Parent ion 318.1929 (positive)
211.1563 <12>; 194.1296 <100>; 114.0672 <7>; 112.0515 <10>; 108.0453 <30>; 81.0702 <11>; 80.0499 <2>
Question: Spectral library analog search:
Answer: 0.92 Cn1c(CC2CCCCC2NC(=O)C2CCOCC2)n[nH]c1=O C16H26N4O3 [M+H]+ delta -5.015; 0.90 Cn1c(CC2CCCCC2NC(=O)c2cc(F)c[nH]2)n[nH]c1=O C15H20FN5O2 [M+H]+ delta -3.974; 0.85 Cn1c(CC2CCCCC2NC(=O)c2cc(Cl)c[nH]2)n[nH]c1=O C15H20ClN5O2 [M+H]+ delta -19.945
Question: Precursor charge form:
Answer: [M+H]+
Question: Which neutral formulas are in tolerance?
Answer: C16H23N5O2 (+1.4 ppm), C11H24ClN9 (+4.1 ppm), C10H25F2N5O4 (-5.8 ppm); 15 CHNOPSFCl formulas within 10 ppm
Question: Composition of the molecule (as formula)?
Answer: C16H23N5O2
Question: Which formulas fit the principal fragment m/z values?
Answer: 211.1563 C10H19N4O+; 194.1296 C10H16N3O+; 108.0453 C6H6NO+
Question: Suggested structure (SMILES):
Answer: Cc1cc[nH]c1C(=O)NC1CCCCC1Cc1n[nH]c(=O)n1C
Question: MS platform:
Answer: Bruker timsTOF Pro 2
Question: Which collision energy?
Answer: 40 eV
Question: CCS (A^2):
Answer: 178.1
